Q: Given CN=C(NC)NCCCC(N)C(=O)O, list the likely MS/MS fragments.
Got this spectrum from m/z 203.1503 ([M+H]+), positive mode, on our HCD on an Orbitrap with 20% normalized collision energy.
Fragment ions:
70.0652 [52]
71.0604 [27]
72.0808 [5]
88.0870 [32]
115.0868 [31]
116.0708 [100]
126.1028 [6]
133.0974 [33]
158.1292 [21]
172.1085 [59]
203.1508 [71]
